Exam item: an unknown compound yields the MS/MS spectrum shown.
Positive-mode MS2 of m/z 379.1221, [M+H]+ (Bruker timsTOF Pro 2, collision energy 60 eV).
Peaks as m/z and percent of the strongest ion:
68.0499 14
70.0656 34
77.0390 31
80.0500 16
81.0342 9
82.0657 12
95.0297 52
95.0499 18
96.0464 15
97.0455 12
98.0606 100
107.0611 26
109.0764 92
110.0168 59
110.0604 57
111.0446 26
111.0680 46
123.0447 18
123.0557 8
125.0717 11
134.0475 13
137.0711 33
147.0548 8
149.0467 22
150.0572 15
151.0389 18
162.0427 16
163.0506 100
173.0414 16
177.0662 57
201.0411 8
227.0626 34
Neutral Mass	378.1140
Precursor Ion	C17H17F2N4O4+
Fragments	227.0626 C10H9F2N2O2+, 177.0662 C9H9N2O2+, 173.0414 C8H7F2O2+, 163.0506 C8H7N2O2+, 162.0427 C8H6N2O2+, 137.0711 C7H9N2O+, 109.0764 C6H9N2+, 77.0390 C6H5+
Diagnostic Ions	77.0390 = phenyl
Formula	C17H16F2N4O4
Rdbe	11
Groups	methoxy, benzene ring, pyrimidine
Smiles	O(c1ccc(-c2noc(Cn3cnc(C)c(C)c3=O)n2)cc1OC)C(F)F
